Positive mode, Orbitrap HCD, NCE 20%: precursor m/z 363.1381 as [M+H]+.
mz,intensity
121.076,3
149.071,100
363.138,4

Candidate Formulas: C18H20ClFN4O (-0.4 ppm), C16H24FO6P (+3.8 ppm), C13H29Cl2N2O3P (+4.2 ppm), C14H26F3O3PS (+4.4 ppm), C10H18F4N6O4 (-4.8 ppm); 52 CHNOPSFCl formulas within 5 ppm
Formula: C18H20ClFN4O
Rdbe: 10
Smiles: Cn1ncc(C(=O)NC2CCN(c3ccc(Cl)c(F)c3)C2)c1C1CC1
